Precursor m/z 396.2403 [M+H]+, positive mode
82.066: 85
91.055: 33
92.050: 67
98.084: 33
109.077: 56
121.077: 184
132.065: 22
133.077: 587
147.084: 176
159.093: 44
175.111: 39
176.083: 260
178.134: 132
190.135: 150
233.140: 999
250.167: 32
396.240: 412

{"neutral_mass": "395.2321", "formula": "C22H29N5O2", "precursor_ion": "C22H30N5O2+", "diagnostic_ions": "91.055 = benzyl/tropylium", "smiles": "COc1cccc2c1CCC2NC(=O)NCc1cccnc1N1CCN(C)CC1", "instrument": "Bruker timsTOF Pro 2", "collision_energy": "stepped 20/40/60 eV", "ccs": "194.3"}
